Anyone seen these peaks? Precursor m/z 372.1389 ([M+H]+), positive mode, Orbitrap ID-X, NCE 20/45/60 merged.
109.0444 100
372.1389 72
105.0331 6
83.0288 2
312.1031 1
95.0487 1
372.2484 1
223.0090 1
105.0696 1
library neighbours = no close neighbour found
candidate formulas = C24H18FNO2 (-1.4 ppm), C15H21N3O8 (-3.3 ppm), C11H17F4N7O3 (-3.4 ppm), C14H27FNO5PS (-4.1 ppm); 45 CHNOPSFCl formulas within 5 ppm
formula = C24H18FNO2
rdbe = 16
groups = ketone; benzene ring; pyridine; aryl fluoride
smiles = Cc1ccc2c(c1)c(=O)c(C(=O)c1ccccc1)cn2Cc1ccccc1F
